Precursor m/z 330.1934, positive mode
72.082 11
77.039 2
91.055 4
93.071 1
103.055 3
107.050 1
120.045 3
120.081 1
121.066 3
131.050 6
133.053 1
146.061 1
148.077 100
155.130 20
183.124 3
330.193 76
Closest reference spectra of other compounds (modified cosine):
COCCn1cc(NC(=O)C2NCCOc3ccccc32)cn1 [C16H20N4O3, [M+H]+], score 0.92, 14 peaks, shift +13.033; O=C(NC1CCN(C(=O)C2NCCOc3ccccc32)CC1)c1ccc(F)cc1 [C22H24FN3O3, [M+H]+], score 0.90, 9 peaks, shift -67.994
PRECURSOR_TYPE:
[M+H]+
Formula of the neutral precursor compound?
C17H23N5O2
Name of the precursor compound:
N-{1-[2-(dimethylamino)ethyl]-1H-pyrazol-3-yl}-2,3,4,5-tetrahydro-1,4-benzoxazepine-5-carboxamide
What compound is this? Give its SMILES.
CN(C)CCn1ccc(NC(=O)C2NCCOc3ccccc32)n1
Instrument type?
Bruker timsTOF Pro 2
Collision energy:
20/40/60 eV combined
Collision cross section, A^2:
177.0
